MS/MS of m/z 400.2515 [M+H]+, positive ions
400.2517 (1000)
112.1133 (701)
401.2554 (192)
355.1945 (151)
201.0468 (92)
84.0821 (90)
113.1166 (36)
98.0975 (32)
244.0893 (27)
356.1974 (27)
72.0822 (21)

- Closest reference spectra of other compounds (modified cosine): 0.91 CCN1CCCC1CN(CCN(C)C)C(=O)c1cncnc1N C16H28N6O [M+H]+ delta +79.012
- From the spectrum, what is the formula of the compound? C22H30FN5O
- Which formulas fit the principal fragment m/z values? 355.1945 C20H24FN4O+, 201.0468 C11H6FN2O+, 112.1133 C7H14N+
- Write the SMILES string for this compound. CCN1CCCC1CN(CCN(C)C)C(=O)c1ccc(-c2cncnc2)cc1F
- MS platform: Bruker timsTOF Pro 2
- Which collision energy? stepped 20/40/60 eV
- Collision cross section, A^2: 200.5
